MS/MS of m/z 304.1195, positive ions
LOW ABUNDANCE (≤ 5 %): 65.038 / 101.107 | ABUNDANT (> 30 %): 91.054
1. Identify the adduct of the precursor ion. [M+H]+
2. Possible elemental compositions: C17H13N5O (+0.7 ppm), C9H14F5N5O (+1.2 ppm), C9H17N7O3S (+2.9 ppm), C15H18N3O2P (-4.8 ppm); 18 CHNOPSFCl formulas within 5 ppm
3. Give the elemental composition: C17H13N5O
4. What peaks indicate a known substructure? 91.054 = benzyl/tropylium
5. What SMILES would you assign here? O=c1c2nnn(Cc3ccccc3)c2ncn1-c1ccccc1
6. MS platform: Orbitrap ID-X
7. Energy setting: 60% (normalized)
